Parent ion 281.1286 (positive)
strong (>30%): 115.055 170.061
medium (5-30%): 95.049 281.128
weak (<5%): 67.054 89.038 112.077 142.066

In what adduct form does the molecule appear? [M+H-H2O]+. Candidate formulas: C17H18N2O3 (+0.5 ppm), C12H18F4N2O2 (+4.9 ppm), C12H27ClN2S2 (+4.9 ppm), C15H23O4P (-5.1 ppm), C11H20F2N2O5 (-7.2 ppm); 33 CHNOPSFCl formulas within 10 ppm. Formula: C17H18N2O3. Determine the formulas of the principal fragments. 170.061 C11H8NO+; 142.066 C10H8N+; 95.049 C6H7O+. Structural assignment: O=C(NC1CCCC1C(=O)O)c1ccc(-c2ccccc2)[nH]1. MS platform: Bruker timsTOF Pro 2. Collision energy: 20/40/60 eV combined. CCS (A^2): 169.5.
